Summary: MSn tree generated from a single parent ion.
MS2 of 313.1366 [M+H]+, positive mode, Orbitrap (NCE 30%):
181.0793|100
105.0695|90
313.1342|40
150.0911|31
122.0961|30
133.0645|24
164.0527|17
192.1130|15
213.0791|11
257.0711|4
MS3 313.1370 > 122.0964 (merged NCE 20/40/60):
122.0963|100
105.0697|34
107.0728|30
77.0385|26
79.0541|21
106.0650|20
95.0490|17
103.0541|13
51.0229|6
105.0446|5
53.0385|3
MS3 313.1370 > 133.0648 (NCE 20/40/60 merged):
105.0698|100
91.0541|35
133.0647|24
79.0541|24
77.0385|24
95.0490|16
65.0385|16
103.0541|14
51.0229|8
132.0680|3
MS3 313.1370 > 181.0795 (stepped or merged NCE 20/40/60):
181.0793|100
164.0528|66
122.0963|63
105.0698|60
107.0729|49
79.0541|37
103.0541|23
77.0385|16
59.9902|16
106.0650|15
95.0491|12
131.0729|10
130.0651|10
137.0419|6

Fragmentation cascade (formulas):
C18H21N2OS+ -(C10H9NOS)-> C8H12N+
C18H21N2OS+ -(C9H12N2S)-> C9H9O+
C18H21N2OS+ -(C9H8O)-> C9H13N2S+
What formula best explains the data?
C18H20N2OS
Please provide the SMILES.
c1(CCC(=O)N=C(S)Nc2cccc(C)c2C)ccccc1
